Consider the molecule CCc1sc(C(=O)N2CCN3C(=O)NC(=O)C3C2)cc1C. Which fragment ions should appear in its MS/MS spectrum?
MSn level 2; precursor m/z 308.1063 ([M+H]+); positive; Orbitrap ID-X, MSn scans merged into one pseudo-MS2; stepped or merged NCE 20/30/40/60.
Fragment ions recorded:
153.037 100 C8H9OS+
110.018 22 C6H6S+
200.066 17
91.054 17
66.046 11
138.013 11 C7H6OS+
69.045 8 C3H5N2+
308.106 7 C14H18N3O3S+
92.062 6
81.070 5
65.038 5
140.045 5 C5H6N3O2+
97.011 4 C5H5S+
109.011 4 C6H5S+
111.055 4 C5H7N2O+
182.056 3 C7H8N3O3+
